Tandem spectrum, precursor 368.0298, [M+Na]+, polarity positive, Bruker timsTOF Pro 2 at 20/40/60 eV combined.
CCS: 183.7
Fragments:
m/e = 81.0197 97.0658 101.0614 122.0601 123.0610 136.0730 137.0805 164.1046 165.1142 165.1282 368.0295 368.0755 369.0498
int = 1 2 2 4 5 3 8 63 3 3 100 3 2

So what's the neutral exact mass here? 345.0398. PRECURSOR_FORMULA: C14H20BrNNaO2S+. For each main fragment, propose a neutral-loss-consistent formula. 164.1046 C8H15NNaO+; 137.0805 C6H12NNaO+; 136.0730 C6H11NNaO+. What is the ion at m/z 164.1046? C8H15NNaO+. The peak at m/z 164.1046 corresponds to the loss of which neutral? C6H5BrOS. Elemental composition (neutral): C14H20BrNO2S. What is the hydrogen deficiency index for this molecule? 5. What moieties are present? amide, benzene ring, aryl bromide. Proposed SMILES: CC(C)CNC(=O)CCCS(=O)c1ccc(Br)cc1.
